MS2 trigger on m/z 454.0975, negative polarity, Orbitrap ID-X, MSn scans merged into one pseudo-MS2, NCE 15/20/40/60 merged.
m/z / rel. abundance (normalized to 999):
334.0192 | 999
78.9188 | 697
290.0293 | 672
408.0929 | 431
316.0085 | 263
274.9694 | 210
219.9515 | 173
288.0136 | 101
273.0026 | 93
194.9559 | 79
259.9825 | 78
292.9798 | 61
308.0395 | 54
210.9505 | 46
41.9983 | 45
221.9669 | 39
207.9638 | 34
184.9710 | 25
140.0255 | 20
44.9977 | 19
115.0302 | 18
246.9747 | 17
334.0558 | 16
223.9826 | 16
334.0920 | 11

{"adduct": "[M+HCOO]-", "neutral_mass": "409.1001", "fragments": "408.0929 C18H23BrN3O3-; 334.0192 C14H13BrN3O2-; 316.0085 C14H11BrN3O-; 290.0293 C13H13BrN3-; 288.0136 C13H11BrN3-; 273.0026 C13H10BrN2-; 219.9515 C8H3BrN3-; 78.9188 Br-", "neutral_losses": "CH2O2 (formic acid from the adduct) to 408.0929", "diagnostic_ions": "78.9188 = bromide", "formula": "C18H24BrN3O3", "rdbe": "8", "smiles": "CC(C)(C)OC(=O)N1C2CCC(C2)C1C(=O)Nc1ccc(Br)cc1N"}
